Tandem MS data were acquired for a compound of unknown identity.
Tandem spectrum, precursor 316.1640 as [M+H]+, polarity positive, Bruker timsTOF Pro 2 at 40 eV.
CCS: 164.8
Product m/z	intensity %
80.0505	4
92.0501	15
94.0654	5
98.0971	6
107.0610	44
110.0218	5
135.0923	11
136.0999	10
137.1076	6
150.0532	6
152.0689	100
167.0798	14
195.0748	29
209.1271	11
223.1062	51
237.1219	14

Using [M+H]+, the arithmetic 316.1640 - 1.0073 gives 315.1567 Da for M.
Within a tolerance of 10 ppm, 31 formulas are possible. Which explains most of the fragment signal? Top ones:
C10H18FN9O2 -0.1 ppm, 99%
C15H20F3N3O +2.8 ppm, 97%
C13H17N9O +3.5 ppm, 97%
C15H20F3N3O and C10H18FN9O2 explain the fragments about equally well. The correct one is C15H20F3N3O (+2.8 ppm, RDBE 6).
Annotated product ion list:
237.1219 C10H16F3N2O+, loss of C5H5N
223.1062 C9H14F3N2O+, loss of C6H7N
209.1271 C9H16F3N2+, loss of C6H5NO
195.0748 C7H10F3N2O+, loss of C8H11N
167.0798 C6H10F3N2+, loss of C9H11NO
152.0689 C6H9F3N+, loss of C9H12N2O
136.0999 C8H12N2+, loss of C7H9F3NO
Bond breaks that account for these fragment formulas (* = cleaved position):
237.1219 *CN(CC)C1CCCN(CC(F)(F)F)C1=O
223.1062 *N(CC)C1CCCN(CC(F)(F)F)C1=O
195.0748 *N(*)C1CCCN(CC(F)(F)F)C1=O
136.0999 *N(CC)Cc1ccccn1
Final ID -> CCN(Cc1ccccn1)C1CCCN(CC(F)(F)F)C1=O | C15H20F3N3O
